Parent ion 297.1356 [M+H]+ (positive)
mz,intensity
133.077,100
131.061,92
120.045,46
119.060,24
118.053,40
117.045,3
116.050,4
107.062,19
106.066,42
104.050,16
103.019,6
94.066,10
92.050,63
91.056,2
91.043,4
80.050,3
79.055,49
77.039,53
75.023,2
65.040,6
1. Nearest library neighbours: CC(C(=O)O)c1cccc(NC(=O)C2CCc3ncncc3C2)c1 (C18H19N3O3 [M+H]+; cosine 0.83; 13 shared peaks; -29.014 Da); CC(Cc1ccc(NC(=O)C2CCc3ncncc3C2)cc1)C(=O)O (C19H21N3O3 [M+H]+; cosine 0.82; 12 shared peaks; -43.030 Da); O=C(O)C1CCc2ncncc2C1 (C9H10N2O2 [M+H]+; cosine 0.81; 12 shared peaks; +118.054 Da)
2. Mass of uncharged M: 296.1273
3. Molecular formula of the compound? C16H16N4O2
4. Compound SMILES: C(N)(=O)c1ccc(NC(=O)C2CCc3ncncc3C2)cc1
5. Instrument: Bruker timsTOF Pro 2
6. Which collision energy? 60 eV
7. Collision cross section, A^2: 175.7
